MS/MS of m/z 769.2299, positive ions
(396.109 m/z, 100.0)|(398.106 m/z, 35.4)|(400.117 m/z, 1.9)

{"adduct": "[2M+Na]+", "neutral_mass": "373.1193", "formula": "C19H20ClN3O3", "precursor_ion": "C38H40Cl2N6NaO6+", "instrument": "Bruker timsTOF Pro 2", "collision_energy": "40 eV", "ccs": "256.6"}
